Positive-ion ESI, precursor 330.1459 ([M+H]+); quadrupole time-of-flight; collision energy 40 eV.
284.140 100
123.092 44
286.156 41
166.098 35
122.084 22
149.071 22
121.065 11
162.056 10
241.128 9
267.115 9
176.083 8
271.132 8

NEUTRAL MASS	329.1376
FORMULA	C17H19N3O4
FRAGMENTS	286.156 C16H20N3O2+, 284.140 C16H18N3O2+, 166.098 C8H12N3O+, 162.056 C9H8NO2+, 149.071 C8H9N2O+, 123.092 C7H11N2+, 122.084 C7H10N2+, 121.065 C8H9O+
NEUTRAL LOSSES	CO2 (carbon dioxide) to 286.156; CH2O2 (formic acid (or H2O + CO)) to 284.140
SMILES	COc1cccc(C(NC(=O)c2cnc3n2CCCC3)C(=O)O)c1
